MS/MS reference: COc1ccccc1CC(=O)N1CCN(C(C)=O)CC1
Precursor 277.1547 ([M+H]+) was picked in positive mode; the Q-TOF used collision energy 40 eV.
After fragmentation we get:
86.060 7 C4H8NO+
87.092 49 C4H11N2+
91.055 100 C7H7+
93.070 12 C7H9+
112.076 6 C6H10NO+
121.065 79 C8H9O+
129.103 13 C6H13N2O+
192.102 2 C11H14NO2+
